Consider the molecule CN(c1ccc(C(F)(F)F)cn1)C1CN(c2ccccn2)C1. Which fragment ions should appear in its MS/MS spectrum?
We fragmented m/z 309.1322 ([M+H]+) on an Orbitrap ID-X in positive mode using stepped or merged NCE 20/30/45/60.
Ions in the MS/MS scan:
<p m="78.033" h="4"/> = C5H4N+; <p m="96.044" h="9"/>; <p m="106.065" h="5"/> = C7H8N+; <p m="116.049" h="6"/> = C8H6N+; <p m="118.052" h="4"/> = C7H6N2+; <p m="132.068" h="8"/> = C8H8N2+; <p m="133.076" h="100"/> = C8H9N2+; <p m="134.060" h="11"/>; <p m="200.055" h="3"/> = C9H7F3N2+; <p m="215.079" h="10"/> = C10H10F3N2+; <p m="309.132" h="84"/> = C15H16F3N4+
